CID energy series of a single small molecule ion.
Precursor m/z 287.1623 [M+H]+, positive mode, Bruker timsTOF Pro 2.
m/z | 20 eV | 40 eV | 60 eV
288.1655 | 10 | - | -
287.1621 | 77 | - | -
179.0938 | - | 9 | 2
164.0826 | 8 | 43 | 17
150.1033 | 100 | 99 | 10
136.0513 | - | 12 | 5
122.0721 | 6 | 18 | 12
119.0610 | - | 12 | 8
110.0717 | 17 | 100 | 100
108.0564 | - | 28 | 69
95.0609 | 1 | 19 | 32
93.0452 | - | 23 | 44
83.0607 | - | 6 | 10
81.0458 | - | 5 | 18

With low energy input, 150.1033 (C8H12N3+) is the prominent product ion; with high energy input, 110.0717 (C5H8N3+) is.
MolecularFormula: C14H18N6O
What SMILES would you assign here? c1(CN(C)C2CCN(c3cnn(C)c3)C2=O)cnccn1
Name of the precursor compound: 1-(1-methyl-1H-pyrazol-4-yl)-3-{methyl[(pyrazin-2-yl)methyl]amino}pyrrolidin-2-one
